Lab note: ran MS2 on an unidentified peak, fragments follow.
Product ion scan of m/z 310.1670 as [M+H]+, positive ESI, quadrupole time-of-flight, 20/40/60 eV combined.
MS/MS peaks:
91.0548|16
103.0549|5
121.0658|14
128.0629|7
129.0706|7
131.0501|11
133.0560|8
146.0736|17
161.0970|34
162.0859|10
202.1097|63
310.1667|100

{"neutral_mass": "309.1590", "precursor_ion": "C17H20N5O+", "fragments": "202.1097 C10H12N5+; 161.0970 C11H13O+; 131.0501 C9H7O+; 121.0658 C8H9O+; 91.0548 C7H7+", "diagnostic_ions": "91.0548 = benzyl/tropylium", "formula": "C17H19N5O", "rdbe": "11", "groups": "methoxy, aniline nitrogen, benzene ring, pyrrolidine, pyrazole, pyrimidine", "smiles": "COc1ccc(C2CCCN2c2ncnc3c2cnn3C)cc1"}
